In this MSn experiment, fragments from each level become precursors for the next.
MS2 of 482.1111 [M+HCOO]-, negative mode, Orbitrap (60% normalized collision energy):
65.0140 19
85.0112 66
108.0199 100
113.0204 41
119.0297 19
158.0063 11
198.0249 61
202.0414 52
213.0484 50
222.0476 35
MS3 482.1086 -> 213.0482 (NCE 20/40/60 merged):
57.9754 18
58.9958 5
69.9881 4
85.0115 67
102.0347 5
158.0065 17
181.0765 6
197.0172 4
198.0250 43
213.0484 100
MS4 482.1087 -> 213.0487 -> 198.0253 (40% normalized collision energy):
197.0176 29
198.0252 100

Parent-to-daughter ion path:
C23H18F2N5O3S- -(C11H9F2N3O3)-> C12H9N2S- -(CH3)-> C11H6N2S-
Top-ranked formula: C22H17F2N5OS
What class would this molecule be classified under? Benzene and substituted derivatives / Phenylpropanes
Any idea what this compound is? Isavuconazole
Predicted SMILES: CC(c1nc(-c2ccc(C#N)cc2)cs1)C(O)(Cn1cncn1)c1cc(F)ccc1F
